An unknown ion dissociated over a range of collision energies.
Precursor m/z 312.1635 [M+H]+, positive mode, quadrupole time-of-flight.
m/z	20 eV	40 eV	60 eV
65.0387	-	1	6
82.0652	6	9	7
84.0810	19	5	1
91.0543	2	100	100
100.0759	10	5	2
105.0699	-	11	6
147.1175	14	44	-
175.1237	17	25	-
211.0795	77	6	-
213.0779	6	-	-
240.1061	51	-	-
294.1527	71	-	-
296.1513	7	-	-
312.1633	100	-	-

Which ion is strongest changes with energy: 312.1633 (C16H26NO3S+) at the low end, 91.0543 (C7H7+) at the high end.
Peak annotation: 294.1527 C16H24NO2S+, 240.1061 C12H18NO2S+, 211.0795 C11H15O2S+, 147.1175 C11H15+, 105.0699 C8H9+, 91.0543 C7H7+, 84.0810 C5H10N+. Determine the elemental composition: C16H25NO3S. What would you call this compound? 1-[4-(3-methylbutyl)benzenesulfonyl]piperidin-4-ol. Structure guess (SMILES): CC(C)CCc1ccc(S(=O)(=O)N2CCC(O)CC2)cc1.
